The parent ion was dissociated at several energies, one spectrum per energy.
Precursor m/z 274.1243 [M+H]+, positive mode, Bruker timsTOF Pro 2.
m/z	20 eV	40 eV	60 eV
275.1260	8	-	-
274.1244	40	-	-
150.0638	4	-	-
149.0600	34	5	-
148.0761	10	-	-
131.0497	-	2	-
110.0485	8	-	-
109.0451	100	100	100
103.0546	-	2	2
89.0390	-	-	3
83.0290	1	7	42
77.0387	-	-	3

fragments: 149.0600 C9H9O2+, 109.0451 C7H6F+
formula: C16H16FNO2
smiles: Cc1ccc(C(=O)NCc2ccc(F)cc2)cc1CO
